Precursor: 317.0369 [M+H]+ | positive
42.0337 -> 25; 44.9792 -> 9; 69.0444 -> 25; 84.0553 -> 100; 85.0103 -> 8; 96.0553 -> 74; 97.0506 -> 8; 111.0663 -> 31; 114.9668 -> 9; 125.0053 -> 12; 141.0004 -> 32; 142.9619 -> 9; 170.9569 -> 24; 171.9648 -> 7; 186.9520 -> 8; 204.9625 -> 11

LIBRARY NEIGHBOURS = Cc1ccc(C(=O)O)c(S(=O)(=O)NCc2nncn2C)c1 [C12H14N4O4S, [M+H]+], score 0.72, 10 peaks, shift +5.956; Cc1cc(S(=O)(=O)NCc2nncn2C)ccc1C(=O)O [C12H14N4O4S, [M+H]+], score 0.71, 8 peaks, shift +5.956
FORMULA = C10H12N4O4S2
FRAGMENTS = 170.9569 C6H3O2S2+, 141.0004 C6H5O2S+, 111.0663 C4H7N4+, 96.0553 C4H6N3+, 84.0553 C3H6N3+
SMILES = O=S(=O)(NCc1nncn1C)c1c(C)csc1C(=O)O
INSTRUMENT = Orbitrap ID-X
COLLISION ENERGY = 60% (normalized)
